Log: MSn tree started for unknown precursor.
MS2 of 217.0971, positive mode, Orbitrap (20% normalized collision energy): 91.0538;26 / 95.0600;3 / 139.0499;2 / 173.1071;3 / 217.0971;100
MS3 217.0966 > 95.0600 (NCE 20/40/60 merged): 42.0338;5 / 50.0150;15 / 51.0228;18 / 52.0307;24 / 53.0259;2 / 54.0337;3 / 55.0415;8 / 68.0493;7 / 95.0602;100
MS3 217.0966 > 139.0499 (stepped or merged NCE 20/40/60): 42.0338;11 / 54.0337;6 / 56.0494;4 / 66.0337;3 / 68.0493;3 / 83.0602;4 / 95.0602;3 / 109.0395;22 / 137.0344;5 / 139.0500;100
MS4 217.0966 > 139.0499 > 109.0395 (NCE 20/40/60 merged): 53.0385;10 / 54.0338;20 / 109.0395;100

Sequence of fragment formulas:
C12H13N2O2+ -(C7H6O2)-> C5H7N2+
C12H13N2O2+ -(C6H6)-> C6H7N2O2+ -(CH2O)-> C5H5N2O+
Give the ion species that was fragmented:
[M+H]+
Identify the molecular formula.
C12H12N2O2
Structure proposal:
C(=O)(O)c1cnn(C)c1Cc1ccccc1
